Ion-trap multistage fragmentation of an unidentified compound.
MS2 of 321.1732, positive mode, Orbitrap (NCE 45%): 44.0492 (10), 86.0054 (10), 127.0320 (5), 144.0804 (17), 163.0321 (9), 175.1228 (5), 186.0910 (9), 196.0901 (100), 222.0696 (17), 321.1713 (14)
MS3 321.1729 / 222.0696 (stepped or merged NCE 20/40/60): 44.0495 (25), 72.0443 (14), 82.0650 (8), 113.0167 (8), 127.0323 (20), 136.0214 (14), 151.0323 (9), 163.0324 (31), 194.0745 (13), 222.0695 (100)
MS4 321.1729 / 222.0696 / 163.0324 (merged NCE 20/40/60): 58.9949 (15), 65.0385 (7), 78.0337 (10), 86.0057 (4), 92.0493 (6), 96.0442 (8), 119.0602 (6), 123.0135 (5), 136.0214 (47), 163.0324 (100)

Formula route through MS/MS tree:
C16H25N4OS+, minus C6H13N gives C10H12N3OS+, minus C2H5NO gives C8H7N2S+
What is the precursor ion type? [M+H]+. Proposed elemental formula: C16H24N4OS. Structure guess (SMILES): O=C(NC1CCCCC1)N1CC2CN(c3nccs3)CC2C1. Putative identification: N-cyclohexyl-5-(1,3-thiazol-2-yl)-octahydropyrrolo[3,4-c]pyrrole-2-carboxamide.
